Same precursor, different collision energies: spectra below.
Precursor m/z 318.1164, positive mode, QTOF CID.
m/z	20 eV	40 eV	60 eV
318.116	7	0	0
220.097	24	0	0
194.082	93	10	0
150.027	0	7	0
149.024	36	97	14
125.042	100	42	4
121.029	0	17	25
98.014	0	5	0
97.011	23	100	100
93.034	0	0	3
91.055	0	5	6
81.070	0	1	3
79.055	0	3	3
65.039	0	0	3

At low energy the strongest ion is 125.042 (C7H9S+), but at high energy 97.011 (C5H5S+) outgrows it.
Q: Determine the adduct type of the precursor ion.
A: [M+H]+
Q: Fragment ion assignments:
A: 220.097 C12H14NO3+, 194.082 C10H12NO3+, 149.024 C8H5O3+, 125.042 C7H9S+, 121.029 C7H5O2+, 97.011 C5H5S+
Q: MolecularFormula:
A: C17H19NO3S
Q: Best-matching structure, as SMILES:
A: CCN(C(=O)c1cccc(C(=O)O)c1)C(C)Cc1ccsc1
Q: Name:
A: 3-{ethyl[1-(thiophen-3-yl)propan-2-yl]carbamoyl}benzoic acid
